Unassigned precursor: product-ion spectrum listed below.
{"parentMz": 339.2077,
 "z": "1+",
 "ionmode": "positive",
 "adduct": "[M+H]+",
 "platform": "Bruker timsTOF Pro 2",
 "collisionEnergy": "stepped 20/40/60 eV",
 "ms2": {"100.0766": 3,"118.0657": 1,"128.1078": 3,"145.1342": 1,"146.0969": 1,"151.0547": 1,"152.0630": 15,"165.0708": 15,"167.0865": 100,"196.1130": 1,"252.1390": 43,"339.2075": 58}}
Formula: C21H26N2O2
Smiles: O=C(NCCCN1CCOCC1)C(c1ccccc1)c1ccccc1
Name: N-[3-(morpholin-4-yl)propyl]-2,2-diphenylacetamide
